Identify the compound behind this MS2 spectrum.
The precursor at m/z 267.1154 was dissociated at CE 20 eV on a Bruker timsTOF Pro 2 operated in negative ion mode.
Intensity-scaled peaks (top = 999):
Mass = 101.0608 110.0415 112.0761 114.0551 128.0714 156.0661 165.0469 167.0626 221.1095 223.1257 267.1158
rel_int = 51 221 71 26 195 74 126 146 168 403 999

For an [M-H]- ion, the uncharged species has mass 267.1154 + 1.0073 = 268.1227 Da.
We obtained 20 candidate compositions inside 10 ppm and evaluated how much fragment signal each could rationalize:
C13H17FN2O3 +1.3 ppm, 100%
C10H18F2N2O4 -2.9 ppm, 82%
C7H18FN6O2P +5.2 ppm, 100%
C16H16N2O2 +5.6 ppm, 80%
Parsimony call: C13H17FN2O3 (+1.3 ppm, RDBE 6) beats C7H18FN6O2P, which covers the fragments equally but needs more heteroatom kinds.
Interpreting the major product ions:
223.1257 C12H16FN2O-, loss of carbon dioxide (CO2)
221.1095 C12H14FN2O-, loss of formic acid (or H2O + CO) (CH2O2)
167.0626 C8H8FN2O-, loss of C5H8O2
128.0714 C6H10NO2-, loss of C7H6FNO
110.0415 C6H5FN-, loss of C7H11NO3
Q: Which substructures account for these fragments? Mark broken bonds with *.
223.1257 *C(CCC)NCC(=O)Nc1cccc(F)c1
221.1095 *C(CCC)NCC(=O)Nc1cccc(F)c1
167.0626 *NCC(=O)Nc1cccc(F)c1
128.0714 *CNC(CCC)C(=O)O
Our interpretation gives 2-({[(3-fluorophenyl)carbamoyl]methyl}amino)pentanoic acid (C13H17FN2O3): CCCC(NCC(=O)Nc1cccc(F)c1)C(=O)O
